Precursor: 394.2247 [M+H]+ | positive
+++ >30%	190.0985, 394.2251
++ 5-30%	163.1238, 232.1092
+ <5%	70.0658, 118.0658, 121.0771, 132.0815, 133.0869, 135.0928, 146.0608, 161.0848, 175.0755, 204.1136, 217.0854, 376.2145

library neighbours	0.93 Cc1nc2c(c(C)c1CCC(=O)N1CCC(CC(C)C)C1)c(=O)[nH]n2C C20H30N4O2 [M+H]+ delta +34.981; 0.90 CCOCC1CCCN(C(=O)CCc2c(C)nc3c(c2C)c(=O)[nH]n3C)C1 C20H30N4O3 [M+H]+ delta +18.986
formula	C22H27N5O2
smiles	Cc1nc2c(c(C)c1CCC(=O)N1CCC(Nc3ccccc3)C1)c(=O)[nH]n2C
name	1,4,6-trimethyl-5-{3-oxo-3-[3-(phenylamino)pyrrolidin-1-yl]propyl}-1H,2H,3H-pyrazolo[3,4-b]pyridin-3-one
instrument	Bruker timsTOF Pro 2
collision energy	stepped 20/40/60 eV
ccs	188.4
